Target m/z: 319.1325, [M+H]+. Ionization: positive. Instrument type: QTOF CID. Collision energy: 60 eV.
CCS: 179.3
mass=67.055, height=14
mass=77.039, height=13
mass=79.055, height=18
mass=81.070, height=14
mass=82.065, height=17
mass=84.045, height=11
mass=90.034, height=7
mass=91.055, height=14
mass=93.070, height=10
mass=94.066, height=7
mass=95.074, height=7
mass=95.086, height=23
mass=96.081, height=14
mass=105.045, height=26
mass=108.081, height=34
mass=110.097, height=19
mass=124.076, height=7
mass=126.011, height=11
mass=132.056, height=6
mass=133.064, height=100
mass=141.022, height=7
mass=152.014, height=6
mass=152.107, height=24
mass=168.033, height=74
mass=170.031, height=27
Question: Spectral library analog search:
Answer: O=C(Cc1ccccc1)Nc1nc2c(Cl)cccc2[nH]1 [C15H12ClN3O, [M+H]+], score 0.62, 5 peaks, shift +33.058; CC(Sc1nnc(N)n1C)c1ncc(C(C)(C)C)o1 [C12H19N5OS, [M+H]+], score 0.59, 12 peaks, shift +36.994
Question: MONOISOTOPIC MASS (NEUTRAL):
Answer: 318.1247
Question: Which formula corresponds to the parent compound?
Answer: C16H19ClN4O
Question: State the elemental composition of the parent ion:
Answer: C16H20ClN4O+
Question: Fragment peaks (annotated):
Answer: 168.033 C7H7ClN3+; 152.107 C9H14NO+; 133.064 C9H9O+; 108.081 C7H10N+; 95.086 C7H11+
Question: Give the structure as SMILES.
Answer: O=C(Nc1n[nH]c2c(Cl)cccc12)C1CC1C1CCNCC1
